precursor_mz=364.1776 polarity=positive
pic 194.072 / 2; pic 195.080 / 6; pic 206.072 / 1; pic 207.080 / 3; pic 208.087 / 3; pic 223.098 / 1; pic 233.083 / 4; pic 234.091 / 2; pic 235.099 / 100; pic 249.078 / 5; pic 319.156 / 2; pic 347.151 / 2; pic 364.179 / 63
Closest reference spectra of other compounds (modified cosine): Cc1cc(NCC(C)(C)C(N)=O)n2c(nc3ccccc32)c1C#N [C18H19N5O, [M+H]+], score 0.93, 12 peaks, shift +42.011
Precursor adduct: [M+H]+
Formula: C20H21N5O2
Assign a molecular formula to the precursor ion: C20H22N5O2+
Key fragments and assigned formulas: 235.099 C14H11N4+, 233.083 C14H9N4+, 208.087 C13H10N3+
Structural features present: amide, nitrile, benzene ring, pyridine, imidazole
Please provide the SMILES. Cc1cc(NCC2(C(N)=O)CCOCC2)n2c(nc3ccccc32)c1C#N
Instrument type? Bruker timsTOF Pro 2
Which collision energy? 20/40/60 eV combined
Collision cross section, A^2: 190.7
